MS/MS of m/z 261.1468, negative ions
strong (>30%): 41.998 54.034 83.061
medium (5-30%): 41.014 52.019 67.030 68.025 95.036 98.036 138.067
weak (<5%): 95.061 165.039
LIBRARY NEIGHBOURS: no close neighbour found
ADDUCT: [M-H]-
CANDIDATE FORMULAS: C12H18N6O (-0.5 ppm), C17H20F2 (+2.9 ppm), C7H18F4N6 (+4.5 ppm), C11H22N2O5 (+4.6 ppm); 7 CHNOPSFCl formulas within 5 ppm
FORMULA: C12H18N6O
RDBE: 7
SMILES: Cc1cc(C(=O)NCc2nncn2C(C)C)n(C)n1
INSTRUMENT: Orbitrap ID-X
COLLISION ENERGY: NCE 60
